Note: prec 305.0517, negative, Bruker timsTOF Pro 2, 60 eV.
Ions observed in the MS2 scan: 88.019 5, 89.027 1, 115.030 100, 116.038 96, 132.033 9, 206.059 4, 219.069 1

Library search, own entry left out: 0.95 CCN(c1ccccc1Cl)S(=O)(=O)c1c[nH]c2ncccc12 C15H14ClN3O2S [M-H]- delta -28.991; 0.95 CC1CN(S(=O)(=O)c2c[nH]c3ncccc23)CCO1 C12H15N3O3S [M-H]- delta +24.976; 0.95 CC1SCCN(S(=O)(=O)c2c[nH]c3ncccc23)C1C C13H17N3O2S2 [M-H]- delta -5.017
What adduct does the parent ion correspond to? [M-H]-
If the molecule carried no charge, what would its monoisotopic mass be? 306.0587
Formulas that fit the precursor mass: C13H11FN4O2S (+1.0 ppm), C9H14ClF3N2O4 (-1.4 ppm), C18H8F2N2O (-4.9 ppm); 71 CHNOPSFCl formulas within 10 ppm
Assigned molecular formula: C13H11FN4O2S
Enter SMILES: CN(c1ncccc1F)S(=O)(=O)c1c[nH]c2ncccc12
Which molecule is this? N-(3-fluoropyridin-2-yl)-N-methyl-1H-pyrrolo[2,3-b]pyridine-3-sulfonamide
